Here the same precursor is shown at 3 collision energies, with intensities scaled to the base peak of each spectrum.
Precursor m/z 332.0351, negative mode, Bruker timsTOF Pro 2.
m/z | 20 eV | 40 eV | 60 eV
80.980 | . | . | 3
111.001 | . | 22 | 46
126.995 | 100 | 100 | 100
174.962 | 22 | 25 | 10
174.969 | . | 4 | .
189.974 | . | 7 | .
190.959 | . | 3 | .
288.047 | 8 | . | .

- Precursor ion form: [M-H]-
- Which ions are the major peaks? 174.962 C6H4ClO2S-, 126.995 C6H4ClO-, 111.001 C6H4Cl-
- Neutral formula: C13H16ClNO5S
- Resolved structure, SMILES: CC1CCC(O)CN1S(=O)(=O)c1ccc(C(=O)O)c(Cl)c1
